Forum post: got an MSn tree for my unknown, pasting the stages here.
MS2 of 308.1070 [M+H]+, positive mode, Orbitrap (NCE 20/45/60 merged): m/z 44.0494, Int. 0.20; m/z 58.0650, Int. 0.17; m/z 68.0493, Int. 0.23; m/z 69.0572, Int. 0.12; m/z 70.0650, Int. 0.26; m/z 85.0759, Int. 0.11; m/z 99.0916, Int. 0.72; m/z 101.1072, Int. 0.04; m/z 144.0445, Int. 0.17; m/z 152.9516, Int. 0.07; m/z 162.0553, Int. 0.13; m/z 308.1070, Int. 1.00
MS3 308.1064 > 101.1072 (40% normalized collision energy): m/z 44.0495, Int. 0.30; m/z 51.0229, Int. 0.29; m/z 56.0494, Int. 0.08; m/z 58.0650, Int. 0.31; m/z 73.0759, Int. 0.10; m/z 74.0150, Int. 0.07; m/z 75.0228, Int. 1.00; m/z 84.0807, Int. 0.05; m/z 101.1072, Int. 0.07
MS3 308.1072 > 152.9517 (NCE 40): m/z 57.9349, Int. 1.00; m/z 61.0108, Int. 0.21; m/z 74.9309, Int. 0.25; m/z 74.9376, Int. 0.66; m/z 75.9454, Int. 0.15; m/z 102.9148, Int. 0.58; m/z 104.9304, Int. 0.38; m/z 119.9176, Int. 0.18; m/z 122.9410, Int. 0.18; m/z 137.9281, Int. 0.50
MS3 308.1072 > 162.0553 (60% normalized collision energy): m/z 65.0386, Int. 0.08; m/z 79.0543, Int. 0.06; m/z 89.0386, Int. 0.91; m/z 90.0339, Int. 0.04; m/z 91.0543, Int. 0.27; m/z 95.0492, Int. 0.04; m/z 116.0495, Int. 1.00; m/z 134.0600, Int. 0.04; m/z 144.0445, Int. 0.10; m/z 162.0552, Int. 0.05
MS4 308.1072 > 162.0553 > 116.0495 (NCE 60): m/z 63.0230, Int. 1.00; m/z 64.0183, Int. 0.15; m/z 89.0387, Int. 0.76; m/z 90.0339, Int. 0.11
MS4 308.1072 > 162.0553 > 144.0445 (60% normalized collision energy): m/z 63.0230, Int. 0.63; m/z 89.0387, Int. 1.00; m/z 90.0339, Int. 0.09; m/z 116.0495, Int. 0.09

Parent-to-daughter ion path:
C14H18N3O3S+ -(C9H5NO3S)-> C5H13N2+
1. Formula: C14H17N3O3S
2. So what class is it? Organoheterocyclic compounds > Isoquinolines and derivatives > Isoquinolones and derivatives
3. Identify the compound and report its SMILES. C1CNCCN(S(=O)(=O)c2cccc3c(=O)[nH]ccc23)C1
4. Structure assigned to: Hydroxyfasudil
